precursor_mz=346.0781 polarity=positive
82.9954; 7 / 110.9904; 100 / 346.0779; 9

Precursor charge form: [M+H]+
Formulas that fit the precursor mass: C17H16ClN3OS (+1.6 ppm), C14H17ClFN3O2S (-1.7 ppm), C9H11F4N5O5 (+3.5 ppm), C12H16FN5O2S2 (-6.1 ppm); 92 CHNOPSFCl formulas within 10 ppm
What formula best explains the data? C17H16ClN3OS
Q: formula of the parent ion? C17H17ClN3OS+
Name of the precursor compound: 2-chloro-4-[4-(thiophene-3-carbonyl)-1,4-diazepan-1-yl]benzonitrile
Structure, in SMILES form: c1cscc1C(=O)N1CCCN(c2ccc(C#N)c(Cl)c2)CC1
MS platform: Bruker timsTOF Pro 2
Collision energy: 20/40/60 eV combined
CCS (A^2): 173.8
